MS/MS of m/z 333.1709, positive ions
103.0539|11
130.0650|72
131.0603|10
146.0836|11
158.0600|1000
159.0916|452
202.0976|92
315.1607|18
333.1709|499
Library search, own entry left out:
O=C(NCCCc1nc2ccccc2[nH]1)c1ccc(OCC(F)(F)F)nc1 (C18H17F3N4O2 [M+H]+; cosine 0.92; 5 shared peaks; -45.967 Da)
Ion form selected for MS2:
[M+H]+
Provide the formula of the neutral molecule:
C20H20N4O
Formula, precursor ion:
C20H21N4O+
MS2 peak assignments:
202.0976 C11H12N3O+; 159.0916 C10H11N2+; 158.0600 C10H8NO+; 130.0650 C9H8N+
Structure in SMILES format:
Cn1cc(C(=O)NCCc2nc3ccccc3n2C)c2ccccc21
Instrument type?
Orbitrap ID-X
Energy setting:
merged NCE 20/30/60
